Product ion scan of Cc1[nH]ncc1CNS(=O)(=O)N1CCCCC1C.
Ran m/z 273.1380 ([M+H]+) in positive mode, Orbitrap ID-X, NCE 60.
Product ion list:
m/z | intensité [%] | attribution
95.0601 | 100 | C5H7N2+
83.0601 | 56 | C4H7N2+
93.0445 | 46 | C5H5N2+
174.0333 | 40 | C5H8N3O2S+
100.1119 | 39 | C6H14N+
81.0445 | 37 | C4H5N2+
82.0523 | 27 | C4H6N2+
55.0541 | 25 | C4H7+
157.0109 | 20 | 
56.0493 | 18 | C3H6N+
110.0711 | 16 | C5H8N3+
98.0962 | 15 | C6H12N+
